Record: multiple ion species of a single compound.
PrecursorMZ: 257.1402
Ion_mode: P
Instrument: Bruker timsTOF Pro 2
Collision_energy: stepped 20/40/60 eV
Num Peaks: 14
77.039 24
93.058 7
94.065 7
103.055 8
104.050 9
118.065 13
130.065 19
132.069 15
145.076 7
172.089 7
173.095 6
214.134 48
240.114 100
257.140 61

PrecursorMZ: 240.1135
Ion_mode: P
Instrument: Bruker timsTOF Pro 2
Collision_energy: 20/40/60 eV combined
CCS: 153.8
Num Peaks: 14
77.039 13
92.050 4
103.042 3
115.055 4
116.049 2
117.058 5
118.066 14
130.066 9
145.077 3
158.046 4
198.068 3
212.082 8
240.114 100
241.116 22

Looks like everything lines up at 256.1329 from 257.1402 as [M+H]+, 256.1328 from 240.1135 as [M+H-NH3]+ neutral.
Question: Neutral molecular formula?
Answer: C14H16N4O
Question: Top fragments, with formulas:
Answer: from the [M+H]+ precursor, 240.114 C14H14N3O+; 214.134 C13H16N3+; 172.089 C10H10N3+; 104.050 C7H6N+; 77.039 C6H5+
Question: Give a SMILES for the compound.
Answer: Cc1c(C2CC2)nn(-c2ccccc2)c1NC(N)=O
